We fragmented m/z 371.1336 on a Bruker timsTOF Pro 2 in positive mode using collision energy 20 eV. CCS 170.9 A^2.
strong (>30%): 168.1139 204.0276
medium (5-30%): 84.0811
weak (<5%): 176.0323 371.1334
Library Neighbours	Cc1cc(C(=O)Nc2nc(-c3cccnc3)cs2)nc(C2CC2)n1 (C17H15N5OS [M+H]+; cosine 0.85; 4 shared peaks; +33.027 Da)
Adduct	[M+H]+
Candidate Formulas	C19H19FN4OS (-0.1 ppm), C16H17F3N4O3 (+2.8 ppm), C11H15F5N8O (-7.0 ppm), C21H17F3N2O (-8.0 ppm); 113 CHNOPSFCl formulas within 10 ppm
Formula	C16H17F3N4O3
Diagnostic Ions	84.0811 = tetrahydropyridinium (piperidine type)
Smiles	Cc1nc(C2CCCCN2C(=O)Cn2cccc(C(F)(F)F)c2=O)no1
